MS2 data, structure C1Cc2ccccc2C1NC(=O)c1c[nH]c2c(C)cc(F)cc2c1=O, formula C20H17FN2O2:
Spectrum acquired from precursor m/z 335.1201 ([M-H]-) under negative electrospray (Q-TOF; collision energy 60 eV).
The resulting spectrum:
147.0495	18
156.0463	5
161.0279	5
175.0444	49
176.0522	100
200.0398	2
201.0474	15
